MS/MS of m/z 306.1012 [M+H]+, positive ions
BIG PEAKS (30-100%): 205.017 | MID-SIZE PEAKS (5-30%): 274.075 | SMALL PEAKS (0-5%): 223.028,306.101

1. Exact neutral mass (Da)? 305.0931
2. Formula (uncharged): C15H16ClN3O2
3. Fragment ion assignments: 274.075 C14H13ClN3O+, 205.017 C10H6ClN2O+
4. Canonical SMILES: COCC1(NC(=O)c2ccn(-c3ccc(Cl)cc3)n2)CC1
5. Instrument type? Bruker timsTOF Pro 2
6. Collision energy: 20 eV
7. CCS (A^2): 173.9
